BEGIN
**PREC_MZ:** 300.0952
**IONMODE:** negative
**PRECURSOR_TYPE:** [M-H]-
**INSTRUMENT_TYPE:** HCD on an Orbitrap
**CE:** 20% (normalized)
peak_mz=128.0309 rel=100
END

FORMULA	C16H13F2N3O
RDBE	11
GROUPS	urea, benzene ring, indole, aryl fluoride
SMILES	Cn1cc(NC(=O)Nc2ccc(F)c(F)c2)c2ccccc21
